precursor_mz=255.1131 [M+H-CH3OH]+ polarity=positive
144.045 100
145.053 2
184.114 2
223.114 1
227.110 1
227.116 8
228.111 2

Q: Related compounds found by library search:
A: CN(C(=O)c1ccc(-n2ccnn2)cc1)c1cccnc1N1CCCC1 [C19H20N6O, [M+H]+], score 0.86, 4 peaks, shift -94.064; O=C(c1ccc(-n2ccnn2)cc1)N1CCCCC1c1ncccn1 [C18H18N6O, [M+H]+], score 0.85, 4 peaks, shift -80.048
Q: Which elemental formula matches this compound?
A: C16H18N2O3
Q: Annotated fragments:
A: 144.045 C9H6NO+
Q: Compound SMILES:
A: COC(=O)C1(NC(=O)c2cccc3cc[nH]c23)CCCC1
Q: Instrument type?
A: Bruker timsTOF Pro 2
Q: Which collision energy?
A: 20 eV
Q: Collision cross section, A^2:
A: 158.3
